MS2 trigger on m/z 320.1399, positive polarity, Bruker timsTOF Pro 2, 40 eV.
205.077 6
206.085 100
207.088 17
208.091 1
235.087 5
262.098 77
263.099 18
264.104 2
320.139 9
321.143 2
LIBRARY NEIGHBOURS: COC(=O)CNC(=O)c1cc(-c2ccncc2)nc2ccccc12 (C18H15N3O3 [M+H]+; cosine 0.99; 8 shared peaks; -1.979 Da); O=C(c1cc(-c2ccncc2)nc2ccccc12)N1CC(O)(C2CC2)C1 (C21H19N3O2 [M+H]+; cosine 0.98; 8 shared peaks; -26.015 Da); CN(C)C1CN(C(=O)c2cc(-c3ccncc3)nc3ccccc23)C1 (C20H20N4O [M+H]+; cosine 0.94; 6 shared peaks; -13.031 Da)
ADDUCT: [M+H]+
CANDIDATE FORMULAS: C14H20F3N3S (-1.2 ppm), C19H17N3O2 (+1.7 ppm), C9H23FN3O6P (+5.6 ppm); 43 CHNOPSFCl formulas within 10 ppm
FORMULA: C19H17N3O2
PRECURSOR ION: C19H18N3O2+
SMILES: COC1CN(C(=O)c2cc(-c3cccnc3)nc3ccccc23)C1
